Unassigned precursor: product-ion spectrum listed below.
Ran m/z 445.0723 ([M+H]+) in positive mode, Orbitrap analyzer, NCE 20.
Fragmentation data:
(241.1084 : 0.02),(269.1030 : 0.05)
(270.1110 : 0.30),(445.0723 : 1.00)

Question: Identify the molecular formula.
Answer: C20H17ClN4O4S
Question: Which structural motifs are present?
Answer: methoxy; aniline nitrogen; sulfonamide; benzene ring; imidazole; aryl chloride
Question: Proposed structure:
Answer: COc1ccc2nc(-c3ccc(OC)c(NS(=O)(=O)c4ccccc4Cl)c3)cn2n1
